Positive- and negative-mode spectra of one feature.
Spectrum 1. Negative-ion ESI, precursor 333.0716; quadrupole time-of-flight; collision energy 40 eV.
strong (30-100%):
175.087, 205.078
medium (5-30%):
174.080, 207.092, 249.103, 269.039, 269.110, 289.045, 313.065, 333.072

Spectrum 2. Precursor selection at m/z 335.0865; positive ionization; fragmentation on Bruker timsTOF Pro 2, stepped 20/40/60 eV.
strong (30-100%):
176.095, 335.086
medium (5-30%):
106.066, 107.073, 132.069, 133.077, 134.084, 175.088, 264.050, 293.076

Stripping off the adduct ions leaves 334.0789 from 333.0716 as [M-H]-; 334.0792 from 335.0865 as [M+H]+.
Question: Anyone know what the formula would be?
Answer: C16H15FN2O3S
Question: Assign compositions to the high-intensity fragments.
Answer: from the [M-H]- precursor, 313.065 C16H13N2O3S-, 289.045 C14H10FN2O2S-, 269.039 C14H9N2O2S-, 175.087 C10H11N2O-, 174.080 C10H10N2O-
Question: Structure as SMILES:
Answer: CC(=O)N1Cc2ccc(NS(=O)(=O)c3ccccc3F)cc2C1
